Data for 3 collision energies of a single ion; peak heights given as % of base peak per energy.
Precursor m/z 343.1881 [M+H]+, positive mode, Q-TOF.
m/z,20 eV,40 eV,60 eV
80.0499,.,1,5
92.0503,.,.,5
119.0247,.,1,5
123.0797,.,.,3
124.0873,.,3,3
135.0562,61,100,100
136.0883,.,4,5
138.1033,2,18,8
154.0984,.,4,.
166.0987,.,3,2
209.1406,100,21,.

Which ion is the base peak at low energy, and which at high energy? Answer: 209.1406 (C10H17N4O+) and 135.0562 (C7H7N2O+), respectively.
1. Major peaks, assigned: 209.1406 C10H17N4O+; 138.1033 C7H12N3+; 135.0562 C7H7N2O+
2. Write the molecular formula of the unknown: C17H22N6O2
3. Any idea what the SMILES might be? Cc1ccc(NC(=O)N2CCOC(c3ccnc(N(C)C)n3)C2)cn1
4. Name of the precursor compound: 2-[2-(dimethylamino)pyrimidin-4-yl]-N-(6-methylpyridin-3-yl)morpholine-4-carboxamide
